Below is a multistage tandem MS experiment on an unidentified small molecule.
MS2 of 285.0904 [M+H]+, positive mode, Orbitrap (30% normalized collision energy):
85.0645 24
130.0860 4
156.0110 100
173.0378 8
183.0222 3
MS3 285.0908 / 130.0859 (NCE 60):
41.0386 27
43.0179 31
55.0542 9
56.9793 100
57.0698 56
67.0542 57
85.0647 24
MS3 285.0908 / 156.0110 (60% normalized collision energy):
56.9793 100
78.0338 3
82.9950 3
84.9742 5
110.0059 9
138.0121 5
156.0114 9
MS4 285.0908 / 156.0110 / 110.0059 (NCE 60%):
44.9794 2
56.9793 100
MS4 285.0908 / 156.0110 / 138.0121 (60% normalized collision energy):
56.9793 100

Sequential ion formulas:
C12H17N2O4S+, minus C6H5NO2S gives C6H12NO2+
C12H17N2O4S+, minus C6H11NO2 gives C6H6NO2S+, minus CH2O2 gives C5H4NS+
formula: C12H16N2O4S
smiles: O1CCCCC1C(=O)NCCc1nc(C(=O)O)cs1
